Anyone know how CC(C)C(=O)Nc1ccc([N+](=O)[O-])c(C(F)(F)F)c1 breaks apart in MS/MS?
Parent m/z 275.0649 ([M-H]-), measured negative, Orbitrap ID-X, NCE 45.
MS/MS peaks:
45.993 43 NO2-
154.011 3 C7H2F2NO-
160.037 21 C7H5F3N-
175.024 4
182.005 15
186.017 7
202.011 100
205.022 39
206.006 4
229.071 8 C11H10F3NO-
232.009 3
275.064 21 C11H10F3N2O3-
